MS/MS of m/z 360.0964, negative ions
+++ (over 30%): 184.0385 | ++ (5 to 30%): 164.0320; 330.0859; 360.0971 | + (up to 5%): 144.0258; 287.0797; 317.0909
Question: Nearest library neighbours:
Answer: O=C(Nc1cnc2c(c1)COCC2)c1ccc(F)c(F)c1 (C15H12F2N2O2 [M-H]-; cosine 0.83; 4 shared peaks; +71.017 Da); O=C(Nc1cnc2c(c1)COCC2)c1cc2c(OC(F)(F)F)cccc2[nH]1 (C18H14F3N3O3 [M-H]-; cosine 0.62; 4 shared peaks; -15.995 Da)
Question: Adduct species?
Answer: [M-H]-
Question: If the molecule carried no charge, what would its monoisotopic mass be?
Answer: 361.1038
Question: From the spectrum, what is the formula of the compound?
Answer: C18H14F3N3O2
Question: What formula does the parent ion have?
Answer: C18H13F3N3O2-
Question: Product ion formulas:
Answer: 330.0859 C17H11F3N3O-, 184.0385 C9H5F3N-, 164.0320 C9H4F2N-, 144.0258 C9H3FN-
Question: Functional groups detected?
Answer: amide; benzene ring; pyridine; indole; trifluoromethyl
Question: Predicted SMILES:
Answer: O=C(Nc1cnc2c(c1)COCC2)c1cc2ccc(C(F)(F)F)cc2[nH]1
Question: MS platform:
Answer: Bruker timsTOF Pro 2
Question: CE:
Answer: 40 eV
Question: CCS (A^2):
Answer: 185.4
